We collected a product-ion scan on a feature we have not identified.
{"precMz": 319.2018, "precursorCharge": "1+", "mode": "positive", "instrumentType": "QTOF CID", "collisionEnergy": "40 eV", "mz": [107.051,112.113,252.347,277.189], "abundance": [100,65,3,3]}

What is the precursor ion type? [M+H]+
Elemental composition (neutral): C18H26N2O3
Identify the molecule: 1-[(4aS,8aR)-6-ethyl-octahydro-2H-pyrido[4,3-b][1,4]oxazin-4-yl]-3-(4-hydroxyphenyl)propan-1-one
Best-matching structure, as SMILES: CCN1CCC2OCCN(C(=O)CCc3ccc(O)cc3)C2C1
